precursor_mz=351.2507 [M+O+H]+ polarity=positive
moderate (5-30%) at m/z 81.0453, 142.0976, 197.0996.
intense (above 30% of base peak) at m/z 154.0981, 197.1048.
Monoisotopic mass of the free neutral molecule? 334.2481. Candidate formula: C17H30N6O. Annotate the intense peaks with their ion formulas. 154.0981 C7H12N3O+, 142.0976 C6H12N3O+, 81.0453 C4H5N2+. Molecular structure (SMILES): CC1CN(C(=O)NCc2cnc(N(C)C)n2C)CCN(C2CC2)C1. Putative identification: 4-cyclopropyl-N-{[2-(dimethylamino)-1-methyl-1H-imidazol-5-yl]methyl}-6-methyl-1,4-diazepane-1-carboxamide. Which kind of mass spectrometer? Bruker timsTOF Pro 2. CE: 40 eV. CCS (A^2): 185.5.
